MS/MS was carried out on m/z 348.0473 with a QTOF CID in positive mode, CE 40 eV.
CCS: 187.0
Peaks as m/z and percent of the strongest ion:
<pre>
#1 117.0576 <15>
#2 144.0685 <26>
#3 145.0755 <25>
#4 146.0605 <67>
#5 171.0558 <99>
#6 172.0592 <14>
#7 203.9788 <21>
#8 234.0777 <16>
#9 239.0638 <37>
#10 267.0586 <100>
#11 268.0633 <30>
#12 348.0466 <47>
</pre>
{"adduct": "[M+H]+", "neutral_mass": "347.0398", "precursor_ion": "C15H14N3O3S2+", "fragments": "267.0586 C15H11N2OS+; 239.0638 C14H11N2S+; 171.0558 C10H7N2O+; 145.0755 C9H9N2+; 144.0685 C9H8N2+", "formula": "C15H13N3O3S2", "rdbe": "11", "groups": "amide; sulfonamide; benzene ring; pyridine; thiophene", "smiles": "NS(=O)(=O)c1cc(C)c(C(=O)Nc2ccc3ncccc3c2)s1"}
